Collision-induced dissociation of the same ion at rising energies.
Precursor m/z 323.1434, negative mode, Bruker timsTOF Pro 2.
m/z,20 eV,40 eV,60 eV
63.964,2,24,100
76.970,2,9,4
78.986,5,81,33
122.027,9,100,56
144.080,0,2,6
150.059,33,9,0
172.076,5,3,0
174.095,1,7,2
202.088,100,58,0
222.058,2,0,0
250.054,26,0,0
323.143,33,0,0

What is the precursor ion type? [M-H]-. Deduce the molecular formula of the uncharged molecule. C16H24N2O3S. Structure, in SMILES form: CCN(CC)S(=O)(=O)CC(=O)NC1CCc2ccccc2C1. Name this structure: 2-(diethylsulfamoyl)-N-(1,2,3,4-tetrahydronaphthalen-2-yl)acetamide.
